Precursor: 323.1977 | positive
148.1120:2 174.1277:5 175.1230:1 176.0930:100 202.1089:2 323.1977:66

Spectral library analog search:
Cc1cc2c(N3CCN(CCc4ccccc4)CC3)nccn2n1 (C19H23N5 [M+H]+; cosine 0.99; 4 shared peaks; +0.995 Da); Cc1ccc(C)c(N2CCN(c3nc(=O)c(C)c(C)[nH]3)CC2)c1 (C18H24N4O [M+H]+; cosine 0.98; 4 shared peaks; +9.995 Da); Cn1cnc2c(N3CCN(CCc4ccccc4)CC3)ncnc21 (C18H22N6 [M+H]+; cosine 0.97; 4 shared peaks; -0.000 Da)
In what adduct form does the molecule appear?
[M+H]+
If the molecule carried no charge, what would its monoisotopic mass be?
322.1906
Which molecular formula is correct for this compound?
C18H22N6
For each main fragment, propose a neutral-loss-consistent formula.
176.0930 C8H10N5+, 174.1277 C12H16N+
Anyone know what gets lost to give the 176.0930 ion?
C10H13N
What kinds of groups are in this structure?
aniline nitrogen; benzene ring; piperazine
Structure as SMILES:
Cc1cccc(N2CCN(c3nccn4c(C)nnc34)CC2)c1C
Name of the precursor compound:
1-(2,3-dimethylphenyl)-4-{3-methyl-[1,2,4]triazolo[4,3-a]pyrazin-8-yl}piperazine
Instrument:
Orbitrap ID-X
Collision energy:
NCE 20%
